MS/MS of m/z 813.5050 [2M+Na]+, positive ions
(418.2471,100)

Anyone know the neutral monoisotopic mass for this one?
395.2573
Elemental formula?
C24H33N3O2
Identify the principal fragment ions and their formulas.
418.2471 C24H33N3NaO2+
RDB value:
10
Instrument:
Bruker timsTOF Pro 2
CE:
40 eV
CCS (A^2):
284.9
